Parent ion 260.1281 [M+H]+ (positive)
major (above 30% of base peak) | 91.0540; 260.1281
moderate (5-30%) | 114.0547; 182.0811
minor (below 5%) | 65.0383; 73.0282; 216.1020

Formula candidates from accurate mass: C15H17NO3 (-0.1 ppm), C6H19FN5O3P (-0.5 ppm), C13H19F2NS (+0.8 ppm); 10 CHNOPSFCl formulas within 5 ppm. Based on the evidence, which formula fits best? C15H17NO3. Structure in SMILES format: O=C1N(Cc2ccccc2)CC2(OCCO2)C12CC2. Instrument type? Orbitrap ID-X. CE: stepped or merged NCE 20/45/60.
